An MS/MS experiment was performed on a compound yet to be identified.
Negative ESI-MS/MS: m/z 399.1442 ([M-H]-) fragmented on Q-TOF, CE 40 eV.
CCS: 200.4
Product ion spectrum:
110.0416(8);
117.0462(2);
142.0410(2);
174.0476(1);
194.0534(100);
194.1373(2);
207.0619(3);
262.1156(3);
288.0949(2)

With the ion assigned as [M-H]-, the free molecule has mass 399.1442 + 1.0073 = 400.1515.
Accurate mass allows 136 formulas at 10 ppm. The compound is C21H19F3N4O (+1.0 ppm, 13 rings plus double bonds).
What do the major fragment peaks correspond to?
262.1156 C14H14F2N3-, loss of C7H4FNO
194.0534 C9H6F2N3-, loss of C12H12FNO
110.0416 C6H5FN-, loss of C15H13F2N3O
The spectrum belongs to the C21H19F3N4O compound O=C(Nc1ccc(F)cc1)C1CCN(c2nc(C(F)F)nc3ccccc23)CC1.
